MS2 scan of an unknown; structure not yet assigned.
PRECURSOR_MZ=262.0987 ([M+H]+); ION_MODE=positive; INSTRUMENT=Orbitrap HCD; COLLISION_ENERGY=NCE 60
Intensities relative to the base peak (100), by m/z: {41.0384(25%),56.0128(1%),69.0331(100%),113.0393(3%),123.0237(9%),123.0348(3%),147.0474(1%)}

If [M+H]+ is correct, the neutral compound is 262.0987 - 1.0073 = 261.0914 Da.
Accurate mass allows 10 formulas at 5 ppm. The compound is C13H12FN3O2 (+0.3 ppm, 9 rings plus double bonds).
Major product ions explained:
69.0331 C4H5O+, loss of C9H8FN3O
41.0384 C3H5+, loss of C10H8FN3O2
Answer: N-{[5-(4-fluorophenyl)-1,2,4-oxadiazol-3-yl]methyl}cyclopropanecarboxamide; C13H12FN3O2; O=C(NCc1noc(-c2ccc(F)cc2)n1)C1CC1
